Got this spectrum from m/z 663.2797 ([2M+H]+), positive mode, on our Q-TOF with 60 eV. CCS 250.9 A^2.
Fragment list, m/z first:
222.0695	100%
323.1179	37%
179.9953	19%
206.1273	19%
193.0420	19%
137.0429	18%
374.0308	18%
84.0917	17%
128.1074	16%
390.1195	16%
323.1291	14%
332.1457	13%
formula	C17H21N3O2S
fragments	222.0695 C10H12N3OS+; 206.1273 C11H16N3O+; 193.0420 C9H9N2OS+; 128.1074 C7H14NO+; 84.0917 C6H12+
rdbe	9
smiles	Cc1cscc1-c1noc(C2CN(C(=O)C3CCCCC3)C2)n1
name	5-(1-cyclohexanecarbonylazetidin-3-yl)-3-(4-methylthiophen-3-yl)-1,2,4-oxadiazole
